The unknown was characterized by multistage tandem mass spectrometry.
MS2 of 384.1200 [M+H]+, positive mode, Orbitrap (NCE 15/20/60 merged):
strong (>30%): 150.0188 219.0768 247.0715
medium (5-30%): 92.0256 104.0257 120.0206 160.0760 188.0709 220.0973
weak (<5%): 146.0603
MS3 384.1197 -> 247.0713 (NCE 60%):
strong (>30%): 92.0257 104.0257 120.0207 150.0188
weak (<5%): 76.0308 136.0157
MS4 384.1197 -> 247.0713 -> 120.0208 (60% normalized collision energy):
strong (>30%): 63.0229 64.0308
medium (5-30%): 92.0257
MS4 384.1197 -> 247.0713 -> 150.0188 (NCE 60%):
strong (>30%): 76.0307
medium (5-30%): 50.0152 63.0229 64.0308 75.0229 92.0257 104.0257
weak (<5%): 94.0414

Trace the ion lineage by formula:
C19H18N3O6+ -(C7H7NO2)-> C12H11N2O4+ -(C5H7N2O2)-> C7H4O2+
C19H18N3O6+ -(C7H7NO2)-> C12H11N2O4+ -(C5H7NO)-> C7H4NO3+
FORMULA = C19H17N3O6
CLASS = Benzenoids > Benzene and substituted derivatives > Benzoic acids and derivatives
SMILES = O=C(O)c1ccccc1NC(=O)C1CCCN1C(=O)c1ccc([N+](=O)[O-])cc1
